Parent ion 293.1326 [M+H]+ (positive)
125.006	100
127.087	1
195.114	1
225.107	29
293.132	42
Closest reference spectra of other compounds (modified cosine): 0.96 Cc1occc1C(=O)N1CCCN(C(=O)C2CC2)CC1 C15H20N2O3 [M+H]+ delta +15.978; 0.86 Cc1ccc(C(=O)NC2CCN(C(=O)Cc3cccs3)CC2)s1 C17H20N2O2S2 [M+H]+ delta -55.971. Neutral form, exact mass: 292.1245. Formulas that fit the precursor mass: C15H17F5 (+1.0 ppm), C15H20N2O2S (+2.7 ppm), C12H19ClF2N4 (-4.5 ppm), C17H18F2O2 (-7.4 ppm), C16H21O3P (+8.5 ppm); 29 CHNOPSFCl formulas within 10 ppm. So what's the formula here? C15H20N2O2S. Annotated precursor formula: C15H21N2O2S+. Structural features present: amide, thiophene. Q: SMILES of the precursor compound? Cc1cscc1C(=O)N1CCCN(C(=O)C2CC2)CC1. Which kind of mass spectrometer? Bruker timsTOF Pro 2. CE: 20 eV. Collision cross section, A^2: 161.5.
